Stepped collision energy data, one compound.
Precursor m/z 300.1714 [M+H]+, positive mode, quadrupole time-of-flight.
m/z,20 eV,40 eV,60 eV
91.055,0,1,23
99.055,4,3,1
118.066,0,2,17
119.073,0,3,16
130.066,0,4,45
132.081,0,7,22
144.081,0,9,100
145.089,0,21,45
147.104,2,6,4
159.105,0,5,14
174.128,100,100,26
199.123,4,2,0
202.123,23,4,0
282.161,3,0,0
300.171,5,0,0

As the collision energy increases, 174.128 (C12H16N+) gives way to 144.081 (C10H10N+) as the dominant ion.
Formula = C17H21N3O2
Smiles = Cc1cc(NC(=O)C(C)Nc2cccc3c2CCCC3)no1
Name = N-(5-methyl-1,2-oxazol-3-yl)-2-[(5,6,7,8-tetrahydronaphthalen-1-yl)amino]propanamide
